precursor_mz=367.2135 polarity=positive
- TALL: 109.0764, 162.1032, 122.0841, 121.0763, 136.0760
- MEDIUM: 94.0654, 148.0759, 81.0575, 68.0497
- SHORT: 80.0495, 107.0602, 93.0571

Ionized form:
[M+H]+
MolecularFormula:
C21H26N4O2
Structure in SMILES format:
COc1ccc2c(c1)CCCN2C(=O)CCc1c(C)nn(CCC#N)c1C
Instrument:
Bruker timsTOF Pro 2
Energy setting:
60 eV
Collision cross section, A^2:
187.6
